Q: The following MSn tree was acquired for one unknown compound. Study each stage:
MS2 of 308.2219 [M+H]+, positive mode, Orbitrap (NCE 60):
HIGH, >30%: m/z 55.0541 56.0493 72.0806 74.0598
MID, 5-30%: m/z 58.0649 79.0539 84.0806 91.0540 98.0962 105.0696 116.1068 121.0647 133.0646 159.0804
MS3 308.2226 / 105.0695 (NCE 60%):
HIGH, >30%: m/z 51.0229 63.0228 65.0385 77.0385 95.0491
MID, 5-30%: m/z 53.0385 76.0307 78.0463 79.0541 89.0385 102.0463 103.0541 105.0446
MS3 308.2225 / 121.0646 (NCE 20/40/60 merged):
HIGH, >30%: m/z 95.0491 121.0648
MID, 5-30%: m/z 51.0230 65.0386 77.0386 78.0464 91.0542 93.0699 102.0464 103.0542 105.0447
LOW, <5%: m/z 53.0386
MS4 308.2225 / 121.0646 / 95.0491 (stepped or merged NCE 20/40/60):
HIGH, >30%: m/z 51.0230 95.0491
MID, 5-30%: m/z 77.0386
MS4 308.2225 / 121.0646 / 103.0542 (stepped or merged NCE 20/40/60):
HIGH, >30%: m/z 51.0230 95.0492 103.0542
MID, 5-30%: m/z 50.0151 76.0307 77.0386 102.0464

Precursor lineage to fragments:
C18H30NO3+, minus C10H21NO3 gives C8H9+
C18H30NO3+, minus C10H21NO2 gives C8H9O+, minus C2H2 gives C6H7O+
C18H30NO3+, minus C10H21NO2 gives C8H9O+, minus H2O gives C8H7+
1. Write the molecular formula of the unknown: C18H29NO3
2. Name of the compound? Levobetaxolol
3. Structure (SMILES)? CC(C)NCC(O)COc1ccc(CCOCC2CC2)cc1
